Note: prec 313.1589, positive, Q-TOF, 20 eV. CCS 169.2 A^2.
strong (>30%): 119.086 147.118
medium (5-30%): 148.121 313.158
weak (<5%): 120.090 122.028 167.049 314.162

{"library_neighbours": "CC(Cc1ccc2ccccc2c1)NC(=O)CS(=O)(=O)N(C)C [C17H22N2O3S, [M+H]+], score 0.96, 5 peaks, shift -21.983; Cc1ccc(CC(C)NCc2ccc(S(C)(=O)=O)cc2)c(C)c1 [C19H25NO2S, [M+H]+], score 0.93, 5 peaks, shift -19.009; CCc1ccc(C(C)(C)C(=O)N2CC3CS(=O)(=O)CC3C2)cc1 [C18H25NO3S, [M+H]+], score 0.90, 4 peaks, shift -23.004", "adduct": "[M+H]+", "formula": "C15H24N2O3S", "groups": "amide, sulfonamide, benzene ring", "smiles": "Cc1ccc(CC(C)NC(=O)CN(C)S(C)(=O)=O)c(C)c1", "name": "N-[1-(2,4-dimethylphenyl)propan-2-yl]-2-(N-methylmethanesulfonamido)acetamide"}
